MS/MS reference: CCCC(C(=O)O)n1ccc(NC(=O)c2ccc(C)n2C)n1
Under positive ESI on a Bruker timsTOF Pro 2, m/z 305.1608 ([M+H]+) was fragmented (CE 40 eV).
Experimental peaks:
Strong, above 30% of base peak | 122.0609 [C7H8NO+] / 96.0813 [C6H10N+]
Medium, 5-30% | 81.0580 [C5H7N+] / 287.1506 [C15H19N4O2+] / 187.0987 [C10H11N4+] / 80.0502 [C5H6N+] / 164.0827 [C8H10N3O+] / 94.0657 [C6H8N+]
Weak, below 5% | 110.0356 [C4H4N3O+] / 79.0546 [C6H7+]
CCS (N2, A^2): 175.5
